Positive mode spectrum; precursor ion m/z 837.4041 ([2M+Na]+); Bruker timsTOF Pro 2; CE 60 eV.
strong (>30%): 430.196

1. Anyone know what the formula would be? C21H25N7O2
2. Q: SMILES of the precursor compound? Cc1nn(-c2ccccc2)c(C)c1C1COCCN1C(=O)c1nc2n(n1)CCCN2
